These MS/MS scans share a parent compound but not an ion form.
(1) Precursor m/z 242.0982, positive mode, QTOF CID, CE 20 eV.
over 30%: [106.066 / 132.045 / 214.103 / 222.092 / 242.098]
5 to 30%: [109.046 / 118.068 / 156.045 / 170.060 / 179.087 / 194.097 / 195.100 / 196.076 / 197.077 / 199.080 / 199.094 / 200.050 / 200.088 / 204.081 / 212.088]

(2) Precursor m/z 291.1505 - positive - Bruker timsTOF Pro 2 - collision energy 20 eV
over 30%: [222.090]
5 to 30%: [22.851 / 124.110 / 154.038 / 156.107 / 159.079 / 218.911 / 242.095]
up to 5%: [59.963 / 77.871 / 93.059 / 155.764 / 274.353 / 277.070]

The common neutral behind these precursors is 273.1171 from 242.0982 as [M+H-CH3OH]+, 273.1167 from 291.1505 as [M+NH4]+.
Which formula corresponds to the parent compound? C16H16FNO2
Annotate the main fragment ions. from the [M+NH4]+ precursor, 242.095 C15H13FNO+; 222.090 C15H12NO+
Enter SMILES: COCc1cccc(NC(=O)Cc2cccc(F)c2)c1
